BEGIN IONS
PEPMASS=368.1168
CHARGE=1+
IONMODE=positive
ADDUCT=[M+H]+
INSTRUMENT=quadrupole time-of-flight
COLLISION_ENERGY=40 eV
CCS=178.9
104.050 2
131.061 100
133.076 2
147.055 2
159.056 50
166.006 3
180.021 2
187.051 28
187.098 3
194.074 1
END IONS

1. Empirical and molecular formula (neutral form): C20H18ClN3O2
2. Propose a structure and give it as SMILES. O=C(Cn1c(=O)cnc2ccccc21)N1CCCCc2cc(Cl)ccc21
3. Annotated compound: 1-[2-(7-chloro-2,3,4,5-tetrahydro-1H-1-benzazepin-1-yl)-2-oxoethyl]-1,2-dihydroquinoxalin-2-one
